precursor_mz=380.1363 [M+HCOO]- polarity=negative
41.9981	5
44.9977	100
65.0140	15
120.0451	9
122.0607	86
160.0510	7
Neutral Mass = 335.1382
Candidate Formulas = C14H22FNO7 (+0.2 ppm), C18H17N5O2 (-0.4 ppm), C9H19FN9O2P (-0.7 ppm), C13H18ClN9 (+2.2 ppm), C15H18FN5O3 (-3.8 ppm); 24 CHNOPSFCl formulas within 5 ppm
Formula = C18H17N5O2
Fragments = 122.0607 C7H8NO-, 120.0451 C7H6NO-, 41.9981 CNO-
Diagnostic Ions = 41.9981 = cyanate
Groups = amide, phenol, aniline nitrogen, benzene ring, pyrimidine
Smiles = Cc1ccc(O)cc1Nc1ccnc(Nc2cccc(C(N)=O)c2)n1
Name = Lck inhibitor 2
Instrument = Orbitrap ID-X
Collision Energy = NCE 60%
